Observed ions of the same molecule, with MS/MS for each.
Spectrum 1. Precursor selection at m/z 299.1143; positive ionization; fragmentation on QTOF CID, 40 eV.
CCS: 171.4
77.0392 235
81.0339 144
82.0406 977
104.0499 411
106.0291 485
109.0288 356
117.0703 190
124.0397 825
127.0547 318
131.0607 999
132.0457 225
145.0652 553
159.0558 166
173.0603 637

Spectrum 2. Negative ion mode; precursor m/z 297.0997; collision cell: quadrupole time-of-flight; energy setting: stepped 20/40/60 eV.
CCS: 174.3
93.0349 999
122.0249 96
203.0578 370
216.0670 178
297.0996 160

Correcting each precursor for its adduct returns 298.1070 from 299.1143 as [M+H]+; 298.1070 from 297.0997 as [M-H]-.
Identify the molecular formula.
C15H14N4O3
Which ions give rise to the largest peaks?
from the [M+H]+ precursor, 173.0603 C11H9O2+, 145.0652 C10H9O+, 124.0397 C6H6NO2+, 106.0291 C6H4NO+, 82.0406 C3H4N3+
Report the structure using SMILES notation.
O=C(NCc1c[nH]nn1)c1occc1COc1ccccc1
